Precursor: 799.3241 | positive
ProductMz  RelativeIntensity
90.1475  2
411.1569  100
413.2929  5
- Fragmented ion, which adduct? [2M+Na]+
- Give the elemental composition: C20H25ClN4O2
- Determine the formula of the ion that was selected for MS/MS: C40H50Cl2N8NaO4+
- Anyone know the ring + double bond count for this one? 10
- Instrument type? Bruker timsTOF Pro 2
- Which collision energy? 20 eV
- Collision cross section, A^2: 282.1
